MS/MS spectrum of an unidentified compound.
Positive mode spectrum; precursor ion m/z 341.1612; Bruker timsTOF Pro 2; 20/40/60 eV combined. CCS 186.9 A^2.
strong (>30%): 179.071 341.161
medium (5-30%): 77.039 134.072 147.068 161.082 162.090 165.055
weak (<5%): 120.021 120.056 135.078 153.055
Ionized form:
[M+H]+
Monoisotopic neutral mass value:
340.1535
Annotated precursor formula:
C18H21N4O3+
Note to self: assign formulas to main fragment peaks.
179.071 C10H11O3+, 165.055 C9H9O3+, 162.090 C10H12NO+, 161.082 C8H9N4+, 153.055 C8H9O3+, 147.068 C7H7N4+, 134.072 C7H8N3+, 77.039 C6H5+
Label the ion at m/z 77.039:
C6H5+
From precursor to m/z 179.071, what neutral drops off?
C8H10N4
Motif-indicating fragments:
77.039 = phenyl
MolecularFormula:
C18H20N4O3
What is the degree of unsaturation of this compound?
11
Which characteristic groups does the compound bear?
methoxy, aniline nitrogen, benzene ring, pyridine, pyrazole
Which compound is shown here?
N-[(8-methoxy-2,3-dihydro-1,4-benzodioxin-6-yl)methyl]-1,3-dimethyl-1H-pyrazolo[3,4-b]pyridin-5-amine
Candidate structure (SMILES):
c1(OC)cc(CNc2cnc3c(c2)c(C)nn3C)cc2c1OCCO2
